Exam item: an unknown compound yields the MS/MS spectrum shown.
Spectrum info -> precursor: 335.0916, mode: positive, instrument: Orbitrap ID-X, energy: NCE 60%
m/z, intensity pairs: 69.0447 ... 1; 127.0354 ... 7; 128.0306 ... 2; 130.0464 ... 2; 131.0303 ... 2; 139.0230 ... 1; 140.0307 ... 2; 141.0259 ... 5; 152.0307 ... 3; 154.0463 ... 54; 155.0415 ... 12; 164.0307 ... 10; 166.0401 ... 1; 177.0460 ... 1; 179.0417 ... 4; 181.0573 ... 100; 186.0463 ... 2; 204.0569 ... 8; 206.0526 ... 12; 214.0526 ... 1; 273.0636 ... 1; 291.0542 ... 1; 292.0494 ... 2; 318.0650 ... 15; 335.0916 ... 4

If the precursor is [M+H]+, then M = 335.0916 - 1.0073 = 334.0843 Da.
Neutral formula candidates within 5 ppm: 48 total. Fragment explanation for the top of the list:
C16H10F4N4 +0.5 ppm, 95%
C11H16F2N6S2 -0.8 ppm, 89%
C10H12F2N6O5 +1.8 ppm, 90%
C11H8F2N10O -2.2 ppm, 92%
C13H11F5N4O -2.9 ppm, 91%
Candidate C16H10F4N4 preferred (+0.5 ppm, RDBE 12); candidates such as C11H8F2N10O achieve the same coverage only with more heteroatom kinds.
Fragment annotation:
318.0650 C16H8F4N3+, loss of ammonia (H3N)
206.0526 C10H6F2N3+, loss of C6H5F2N
Candidate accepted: Fc1cc(F)cc(Nc2ccnc(Nc3cc(F)cc(F)c3)n2)c1, C16H10F4N4.
